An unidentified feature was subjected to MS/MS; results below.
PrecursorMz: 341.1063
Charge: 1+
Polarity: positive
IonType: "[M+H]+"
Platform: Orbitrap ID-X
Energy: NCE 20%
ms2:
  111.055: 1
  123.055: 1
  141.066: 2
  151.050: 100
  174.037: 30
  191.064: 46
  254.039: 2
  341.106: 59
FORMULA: C17H16N4O2S
SMILES: Cc1cc(=O)n(CC(=O)NCc2cccnc2-c2cccs2)cn1
